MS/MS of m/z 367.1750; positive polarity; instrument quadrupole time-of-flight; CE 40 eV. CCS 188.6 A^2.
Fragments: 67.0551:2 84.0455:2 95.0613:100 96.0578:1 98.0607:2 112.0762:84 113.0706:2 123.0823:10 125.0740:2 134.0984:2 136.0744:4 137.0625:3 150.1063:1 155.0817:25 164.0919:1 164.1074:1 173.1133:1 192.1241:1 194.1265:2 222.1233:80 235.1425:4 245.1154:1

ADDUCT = [M+Na]+
FORMULA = C18H24N4O3
GROUPS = tertiary amine, morpholine
SMILES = CC1OCCN(Cc2noc3c2CCCC3)C1c1nc(C2CC2)no1
